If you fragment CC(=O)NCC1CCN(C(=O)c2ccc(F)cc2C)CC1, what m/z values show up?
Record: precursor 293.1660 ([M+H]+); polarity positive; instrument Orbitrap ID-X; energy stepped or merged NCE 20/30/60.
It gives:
# 30-100%
109.044 [C7H6F+] 137.039 [C8H6FO+]
# 5-30%
98.096 [C6H12N+] 293.166 [C16H22FN2O2+]
# 0-5%
125.039 [C7H6FO+] 135.044 139.123 [C8H15N2+]
